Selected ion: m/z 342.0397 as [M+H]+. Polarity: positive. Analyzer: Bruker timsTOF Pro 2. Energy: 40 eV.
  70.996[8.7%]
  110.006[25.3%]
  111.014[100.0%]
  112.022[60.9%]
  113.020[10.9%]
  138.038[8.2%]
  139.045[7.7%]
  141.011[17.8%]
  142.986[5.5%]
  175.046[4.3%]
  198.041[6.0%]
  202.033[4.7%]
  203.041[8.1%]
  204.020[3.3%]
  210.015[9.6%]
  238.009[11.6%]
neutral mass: 341.0311
candidate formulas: C13H13ClN3O4P (-2.3 ppm), C15H10F3NO3S (-2.7 ppm), C15H16ClNO2S2 (+3.9 ppm), C7H18Cl2N3O6P (+4.1 ppm), C16H8F5NS (+7.8 ppm); 115 CHNOPSFCl formulas within 10 ppm
formula: C15H16ClNO2S2
fragments: 112.022 C5H6NS+; 111.014 C5H5NS+; 110.006 C5H4NS+
smiles: S(=O)(Cc1csc(COc2ccc(Cl)cc2)n1)CC1CC1
